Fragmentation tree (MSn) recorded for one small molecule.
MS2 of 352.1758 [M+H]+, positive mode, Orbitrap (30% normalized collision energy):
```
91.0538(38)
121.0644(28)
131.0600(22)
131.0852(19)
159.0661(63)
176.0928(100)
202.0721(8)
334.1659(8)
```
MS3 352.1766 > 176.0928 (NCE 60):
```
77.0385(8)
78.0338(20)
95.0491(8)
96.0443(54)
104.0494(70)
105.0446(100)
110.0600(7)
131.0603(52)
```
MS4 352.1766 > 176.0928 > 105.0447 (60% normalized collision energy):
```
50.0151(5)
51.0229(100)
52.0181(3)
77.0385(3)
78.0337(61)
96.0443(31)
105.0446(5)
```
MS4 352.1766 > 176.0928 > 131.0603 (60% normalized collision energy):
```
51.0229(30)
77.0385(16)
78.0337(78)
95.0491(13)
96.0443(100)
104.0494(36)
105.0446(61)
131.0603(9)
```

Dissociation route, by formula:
C19H22N5O2+ -(C11H12O2)-> C8H10N5+ -(H3N3)-> C8H7N2+
Suggest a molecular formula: C19H21N5O2
Tentative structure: CC(O)(CCc1ccccc1)C(=O)NCc1nc(-c2ccccn2)n[nH]1
